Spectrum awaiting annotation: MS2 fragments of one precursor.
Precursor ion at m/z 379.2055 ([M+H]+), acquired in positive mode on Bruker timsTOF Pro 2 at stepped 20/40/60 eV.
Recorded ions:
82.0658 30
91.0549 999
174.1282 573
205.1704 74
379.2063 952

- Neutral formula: C20H30N2O3S
- Annotated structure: CN(C(=O)CS(=O)(=O)C1CCCC1)C1CCN(Cc2ccccc2)CC1
